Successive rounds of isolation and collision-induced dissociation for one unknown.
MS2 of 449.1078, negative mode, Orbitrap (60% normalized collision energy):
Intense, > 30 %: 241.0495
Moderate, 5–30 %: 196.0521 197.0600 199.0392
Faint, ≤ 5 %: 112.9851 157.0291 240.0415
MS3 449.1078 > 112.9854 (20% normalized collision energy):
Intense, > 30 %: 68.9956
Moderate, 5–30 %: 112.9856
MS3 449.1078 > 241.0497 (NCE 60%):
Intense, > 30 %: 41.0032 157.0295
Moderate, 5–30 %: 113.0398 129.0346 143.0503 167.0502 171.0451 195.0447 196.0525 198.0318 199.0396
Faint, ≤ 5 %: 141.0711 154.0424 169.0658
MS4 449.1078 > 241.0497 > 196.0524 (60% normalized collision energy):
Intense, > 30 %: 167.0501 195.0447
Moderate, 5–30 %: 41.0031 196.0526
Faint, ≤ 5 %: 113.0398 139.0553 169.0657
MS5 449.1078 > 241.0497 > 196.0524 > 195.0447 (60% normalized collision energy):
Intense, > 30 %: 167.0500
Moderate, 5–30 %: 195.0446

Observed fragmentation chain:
C21H21O11- -(C7H12O7)-> C14H9O4- -(CHO2)-> C13H8O2- -(H)-> C13H7O2-
ADDUCT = [M+HCOO]-
FORMULA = C20H20O9
SMILES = OCC1OC(Oc2cc(O)cc(-c3cc4ccc(O)cc4o3)c2)C(O)C(O)C1O
NAME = MMGP
REPORTED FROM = Morus alba, Morus insignis
